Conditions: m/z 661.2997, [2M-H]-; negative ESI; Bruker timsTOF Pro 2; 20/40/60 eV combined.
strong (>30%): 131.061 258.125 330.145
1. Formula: C17H21N3O4
2. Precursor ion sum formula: C34H41N6O8-
3. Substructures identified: carboxylic acid; amide; benzene ring; pyrazole
4. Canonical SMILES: Cn1nc(C(=O)N(CCC(=O)O)CC2CCCO2)c2ccccc21
